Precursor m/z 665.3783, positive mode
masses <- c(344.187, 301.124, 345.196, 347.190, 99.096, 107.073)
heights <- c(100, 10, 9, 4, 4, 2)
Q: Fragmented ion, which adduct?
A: [2M+Na]+
Q: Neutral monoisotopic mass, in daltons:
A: 321.1940
Q: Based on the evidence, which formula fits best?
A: C18H27NO4
Q: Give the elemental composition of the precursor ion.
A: C36H54N2NaO8+
Q: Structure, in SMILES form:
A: C1(N(C)Cc2cc(=O)c(O)co2)CC(OCC)C12CCCCC2
Q: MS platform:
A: Bruker timsTOF Pro 2
Q: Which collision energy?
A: 20/40/60 eV combined
